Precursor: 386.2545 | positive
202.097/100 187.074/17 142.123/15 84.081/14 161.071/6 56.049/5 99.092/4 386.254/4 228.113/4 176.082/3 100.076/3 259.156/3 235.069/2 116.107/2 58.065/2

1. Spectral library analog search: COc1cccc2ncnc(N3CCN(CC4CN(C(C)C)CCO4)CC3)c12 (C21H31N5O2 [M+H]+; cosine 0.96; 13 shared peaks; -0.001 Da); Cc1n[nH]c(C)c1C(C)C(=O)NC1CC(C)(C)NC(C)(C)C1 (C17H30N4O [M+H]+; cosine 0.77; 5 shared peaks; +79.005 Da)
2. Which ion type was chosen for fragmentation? [M]+
3. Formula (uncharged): C23H34N2O3
4. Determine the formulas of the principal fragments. 161.071 C9H9N2O+; 142.123 C8H16NO+; 84.081 C5H10N+
5. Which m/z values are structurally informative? 84.081 = tetrahydropyridinium (piperidine type)
6. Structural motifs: amide; methoxy; tertiary amine; benzene ring; piperidine
7. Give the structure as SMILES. COc1ccccc1C(CNC(=O)C1(C2CC2)CCOCC1)N1CCCCC1
8. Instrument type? Orbitrap ID-X
9. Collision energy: 45% (normalized)
